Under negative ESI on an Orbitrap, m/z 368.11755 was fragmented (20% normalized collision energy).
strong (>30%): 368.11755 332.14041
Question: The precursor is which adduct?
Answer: [M+Cl]-
Question: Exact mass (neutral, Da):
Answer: 333.1489
Question: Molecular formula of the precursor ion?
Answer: C17H20ClFN3O3-
Question: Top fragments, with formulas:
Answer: 332.14041 C17H19FN3O3-
Question: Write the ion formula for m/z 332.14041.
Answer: C17H19FN3O3-
Question: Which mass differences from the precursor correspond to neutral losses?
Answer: ClH (hydrogen chloride) to 332.14041
Question: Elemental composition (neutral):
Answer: C17H20FN3O3
Question: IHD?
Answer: 9
Question: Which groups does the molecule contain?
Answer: amide, alcohol, benzene ring, aryl fluoride
Question: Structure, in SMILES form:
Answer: Cc1noc(C2CC(O)C(CNC(=O)Cc3ccc(F)cc3)C2)n1
